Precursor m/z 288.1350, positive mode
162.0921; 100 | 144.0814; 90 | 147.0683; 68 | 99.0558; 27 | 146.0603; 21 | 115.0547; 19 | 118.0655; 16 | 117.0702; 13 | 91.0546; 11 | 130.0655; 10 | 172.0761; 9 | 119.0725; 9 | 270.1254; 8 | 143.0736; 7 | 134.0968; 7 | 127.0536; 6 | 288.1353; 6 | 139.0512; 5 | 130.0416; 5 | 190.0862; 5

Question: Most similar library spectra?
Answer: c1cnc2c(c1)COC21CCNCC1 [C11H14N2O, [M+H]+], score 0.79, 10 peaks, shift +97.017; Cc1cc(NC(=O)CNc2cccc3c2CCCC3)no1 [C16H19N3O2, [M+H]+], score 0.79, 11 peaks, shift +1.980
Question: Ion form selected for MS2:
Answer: [M+H]+
Question: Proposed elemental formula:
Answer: C15H17N3O3
Question: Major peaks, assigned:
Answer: 162.0921 C10H12NO+, 147.0683 C9H9NO+, 146.0603 C9H8NO+, 144.0814 C10H10N+, 99.0558 C4H7N2O+
Question: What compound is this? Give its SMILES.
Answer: Cc1cc(NC(=O)CNc2cccc3c2CC(O)C3)no1
Question: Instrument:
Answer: Bruker timsTOF Pro 2
Question: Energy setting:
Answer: stepped 20/40/60 eV
Question: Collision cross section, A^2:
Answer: 169.6
